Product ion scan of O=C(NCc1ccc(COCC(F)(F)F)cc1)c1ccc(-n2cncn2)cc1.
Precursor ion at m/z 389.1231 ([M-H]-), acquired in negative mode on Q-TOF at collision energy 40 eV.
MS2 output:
dominant (30-100%): m/z 68.996,99.007,144.057,289.109
intermediate (5-30%): m/z 116.051,117.045,262.099
minor (0-5%): m/z 68.026,143.051
